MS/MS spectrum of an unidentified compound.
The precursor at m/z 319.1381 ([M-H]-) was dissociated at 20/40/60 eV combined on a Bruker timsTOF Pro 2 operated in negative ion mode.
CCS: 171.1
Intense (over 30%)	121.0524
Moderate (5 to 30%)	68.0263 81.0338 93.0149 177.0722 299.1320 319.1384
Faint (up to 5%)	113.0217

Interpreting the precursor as [M-H]- gives M = 319.1381 + 1.0073, i.e. 320.1454 Da.
Accurate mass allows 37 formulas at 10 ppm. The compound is C16H18F2N4O (+1.6 ppm, 9 rings plus double bonds).
Candidate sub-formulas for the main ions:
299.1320 C16H16FN4O-, loss of hydrogen fluoride (FH)
121.0524 C5H5N4-, loss of C11H12F2O
93.0149 C6H2F-, loss of C10H15FN4O
68.0263 C2H2N3-, loss of C14H15F2NO
Identified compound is N-[1-(2,4-difluorophenyl)cyclopentyl]-3-(4H-1,2,4-triazol-3-yl)propanamide; C16H18F2N4O; c1c(F)ccc(C2(NC(=O)CCc3nnc[nH]3)CCCC2)c1F
